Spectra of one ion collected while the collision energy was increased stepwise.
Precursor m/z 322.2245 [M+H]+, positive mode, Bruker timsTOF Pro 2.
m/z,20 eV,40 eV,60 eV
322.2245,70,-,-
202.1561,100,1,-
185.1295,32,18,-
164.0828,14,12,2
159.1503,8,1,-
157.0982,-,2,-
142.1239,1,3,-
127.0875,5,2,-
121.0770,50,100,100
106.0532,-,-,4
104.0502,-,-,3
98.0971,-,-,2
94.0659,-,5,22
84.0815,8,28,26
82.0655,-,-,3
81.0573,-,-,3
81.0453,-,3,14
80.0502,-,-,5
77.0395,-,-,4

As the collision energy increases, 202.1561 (C9H20N3O2+) gives way to 121.0770 (C7H9N2+) as the dominant ion.
fragments: 202.1561 C9H20N3O2+; 185.1295 C9H17N2O2+; 164.0828 C8H10N3O+; 121.0770 C7H9N2+; 94.0659 C6H8N+; 84.0815 C5H10N+; 81.0453 C4H5N2+
formula: C16H27N5O2
smiles: CC1C(N(C)CCO)CCN1C(=O)NC1CCCn2nccc21
